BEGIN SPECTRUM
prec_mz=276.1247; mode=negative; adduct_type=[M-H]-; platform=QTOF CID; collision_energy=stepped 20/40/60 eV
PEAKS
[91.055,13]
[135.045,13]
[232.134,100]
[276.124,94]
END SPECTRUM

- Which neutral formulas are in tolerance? C8H19N7O2S (-0.4 ppm), C15H19NO4 (+2.1 ppm), C10H19F4NO3 (+6.7 ppm), C8H16FN7O3 (+7.6 ppm), C15H20ClN3 (-9.4 ppm); 15 CHNOPSFCl formulas within 10 ppm
- Give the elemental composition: C15H19NO4
- Name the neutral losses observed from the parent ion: CO2 (carbon dioxide) to 232.134
- Canonical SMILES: CC1(NC(=O)Cc2cccc(C(=O)O)c2)CCOCC1
- Name: 3-{[(4-methyloxan-4-yl)carbamoyl]methyl}benzoic acid
